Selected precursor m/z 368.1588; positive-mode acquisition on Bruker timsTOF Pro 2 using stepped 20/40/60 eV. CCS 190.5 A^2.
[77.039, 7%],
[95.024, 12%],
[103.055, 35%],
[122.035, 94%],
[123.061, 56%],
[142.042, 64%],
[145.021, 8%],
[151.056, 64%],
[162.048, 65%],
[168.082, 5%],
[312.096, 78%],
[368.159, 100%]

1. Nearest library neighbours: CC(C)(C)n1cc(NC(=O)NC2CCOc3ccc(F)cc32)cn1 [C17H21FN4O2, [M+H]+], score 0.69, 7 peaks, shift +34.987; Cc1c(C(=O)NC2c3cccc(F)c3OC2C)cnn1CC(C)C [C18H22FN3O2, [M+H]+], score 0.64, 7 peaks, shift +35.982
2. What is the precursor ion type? [M+H]+
3. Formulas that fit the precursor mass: C13H26FN5O2S2 (+0.9 ppm), C18H20F3N3O2 (+2.1 ppm), C8H21F4N9OS (-2.9 ppm), C12H25ClF3N3O4 (+8.0 ppm); 77 CHNOPSFCl formulas within 10 ppm
4. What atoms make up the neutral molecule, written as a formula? C18H20F3N3O2
5. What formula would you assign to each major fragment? 312.096 C14H13F3N3O2+; 162.048 C5H6F2N3O+; 151.056 C9H8FO+
6. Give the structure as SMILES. CC(C)Cn1ncc(C(=O)NC2c3cccc(F)c3OC2C)c1C(F)F
